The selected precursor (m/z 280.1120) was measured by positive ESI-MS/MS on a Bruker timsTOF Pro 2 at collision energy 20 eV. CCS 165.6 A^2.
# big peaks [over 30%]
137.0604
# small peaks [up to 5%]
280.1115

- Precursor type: [M+H]+
- What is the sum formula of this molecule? C13H17N3O2S
- What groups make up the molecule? phenol, methoxy, benzene ring
- Tentative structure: CCCc1nnc(NCc2ccc(OC)c(O)c2)s1
- What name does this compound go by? 2-methoxy-5-{[(5-propyl-1,3,4-thiadiazol-2-yl)amino]methyl}phenol
